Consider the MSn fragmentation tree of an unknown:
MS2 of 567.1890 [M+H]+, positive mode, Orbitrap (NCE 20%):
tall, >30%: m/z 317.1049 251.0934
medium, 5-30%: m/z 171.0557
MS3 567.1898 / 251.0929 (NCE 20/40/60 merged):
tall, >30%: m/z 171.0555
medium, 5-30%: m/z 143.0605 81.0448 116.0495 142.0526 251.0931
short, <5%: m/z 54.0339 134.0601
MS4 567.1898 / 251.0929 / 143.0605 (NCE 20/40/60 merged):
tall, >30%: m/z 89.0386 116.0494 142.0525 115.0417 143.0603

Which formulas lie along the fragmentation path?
C27H26F3N8OS+, minus C13H15F3N4S gives C14H11N4O+, minus C5H4N2O gives C9H7N2+
{"formula": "C27H25F3N8OS", "smiles": "c1[nH]ncc1Cn1c(C#N)cc2cc(CN3CCC(Nc4ncnc5sc(CC(F)(F)F)cc45)CC3)c(O)cc21"}
